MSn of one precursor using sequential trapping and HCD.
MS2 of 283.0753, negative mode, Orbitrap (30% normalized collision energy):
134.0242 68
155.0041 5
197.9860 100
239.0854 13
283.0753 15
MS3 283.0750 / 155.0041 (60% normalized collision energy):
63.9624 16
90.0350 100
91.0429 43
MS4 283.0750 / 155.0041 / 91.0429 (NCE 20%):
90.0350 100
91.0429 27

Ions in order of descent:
C12H15N2O4S-, minus C6H10NO2 gives C6H5NO2S-, minus O2S gives C6H5N-
1. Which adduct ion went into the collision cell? [M-H]-
2. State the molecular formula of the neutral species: C12H16N2O4S
3. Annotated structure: O=C(O)c1ccccc1NS(=O)(=O)N1CCCCC1
